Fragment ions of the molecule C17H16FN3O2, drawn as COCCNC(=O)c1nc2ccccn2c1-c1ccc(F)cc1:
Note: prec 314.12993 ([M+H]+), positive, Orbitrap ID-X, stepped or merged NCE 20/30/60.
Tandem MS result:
210.05859 : 34 C13H7FN2+
211.06641 : 59 C13H8FN2+
238.07736 : 5 C14H9FN3+
239.06157 : 7 C14H8FN2O+
257.07192 : 100
282.10381 : 11 C16H13FN3O+
296.11955 : 7 C17H15FN3O+
314.12967 : 62 C17H17FN3O2+
